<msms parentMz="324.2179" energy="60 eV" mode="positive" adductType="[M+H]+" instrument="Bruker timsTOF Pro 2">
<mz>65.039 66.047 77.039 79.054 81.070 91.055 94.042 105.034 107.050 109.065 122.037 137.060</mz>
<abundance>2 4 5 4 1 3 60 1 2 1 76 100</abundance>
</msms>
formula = C18H29NO4
smiles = COCC1CC(OC)CN1Cc1ccc(OC(C)C)c(OC)c1
